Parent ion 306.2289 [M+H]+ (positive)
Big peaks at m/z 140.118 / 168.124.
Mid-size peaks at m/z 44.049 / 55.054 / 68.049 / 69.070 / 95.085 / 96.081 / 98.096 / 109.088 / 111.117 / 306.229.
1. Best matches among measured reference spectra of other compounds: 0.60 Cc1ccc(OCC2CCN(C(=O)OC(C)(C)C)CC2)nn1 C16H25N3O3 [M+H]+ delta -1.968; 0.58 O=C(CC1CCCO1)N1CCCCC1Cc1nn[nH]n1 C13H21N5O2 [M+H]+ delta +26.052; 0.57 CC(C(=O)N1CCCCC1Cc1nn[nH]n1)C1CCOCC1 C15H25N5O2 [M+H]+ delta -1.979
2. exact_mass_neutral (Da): 305.2216
3. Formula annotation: C16H27N5O
4. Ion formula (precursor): C16H28N5O+
5. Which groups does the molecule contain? amide; piperidine
6. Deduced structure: CC1CCCCC1CC(=O)N1CCCC(Cc2nn[nH]n2)C1
7. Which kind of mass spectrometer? Orbitrap ID-X, MSn scans merged into one pseudo-MS2
8. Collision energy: NCE 20/30/40/60 merged
